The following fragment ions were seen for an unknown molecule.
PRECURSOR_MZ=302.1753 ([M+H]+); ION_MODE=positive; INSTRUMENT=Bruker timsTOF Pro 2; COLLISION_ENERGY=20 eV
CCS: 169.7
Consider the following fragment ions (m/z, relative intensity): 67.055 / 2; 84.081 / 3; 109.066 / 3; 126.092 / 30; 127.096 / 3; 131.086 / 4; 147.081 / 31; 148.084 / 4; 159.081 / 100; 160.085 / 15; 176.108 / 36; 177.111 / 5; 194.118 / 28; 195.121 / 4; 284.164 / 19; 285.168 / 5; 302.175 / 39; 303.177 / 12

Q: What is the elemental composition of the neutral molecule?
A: C18H23NO3
Q: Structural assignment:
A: OC(=O)C(CNC(=O)CC1C=CCC1)Cc1cccc(C)c1
